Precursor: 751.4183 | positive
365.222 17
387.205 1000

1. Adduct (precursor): [2M+Na]+
2. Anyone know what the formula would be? C23H28N2O2
3. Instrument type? Bruker timsTOF Pro 2
4. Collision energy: 40 eV
5. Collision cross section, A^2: 271.2
